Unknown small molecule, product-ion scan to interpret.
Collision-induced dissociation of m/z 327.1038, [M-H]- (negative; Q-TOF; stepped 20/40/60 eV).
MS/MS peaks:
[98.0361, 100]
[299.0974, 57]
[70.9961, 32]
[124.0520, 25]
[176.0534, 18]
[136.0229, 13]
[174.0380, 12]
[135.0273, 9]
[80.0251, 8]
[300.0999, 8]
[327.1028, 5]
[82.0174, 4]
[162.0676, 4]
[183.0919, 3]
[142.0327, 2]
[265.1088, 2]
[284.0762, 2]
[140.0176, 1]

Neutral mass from [M-H]-: 327.1038 + 1.0073 = 328.1111 Da.
We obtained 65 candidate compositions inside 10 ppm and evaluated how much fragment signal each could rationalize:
C15H16N6OS +1.4 ppm, 97%
C12H17FN6O2S -2.1 ppm, 97%
C13H21N4O2PS -3.7 ppm, 97%
C14H21ClN4OS -4.2 ppm, 97%
C9H18F2N6O3S -5.6 ppm, 96%
Equal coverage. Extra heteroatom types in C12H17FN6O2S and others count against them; C15H16N6OS stands (+1.4 ppm, RDBE 11).
Interpreting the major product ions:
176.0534 C10H10NS-, loss of C5H5N5O
174.0380 C10H8NS-, loss of C5H7N5O
Substructure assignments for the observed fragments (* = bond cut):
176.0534 *c1sc(-c2ccccc2)nc1C
174.0380 *c1sc(-c2ccccc2)nc1C
Our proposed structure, Cc1nc(-c2ccccc2)sc1C(C)NC(=O)Cn1cnnn1, matches the formula C15H16N6OS.
Remember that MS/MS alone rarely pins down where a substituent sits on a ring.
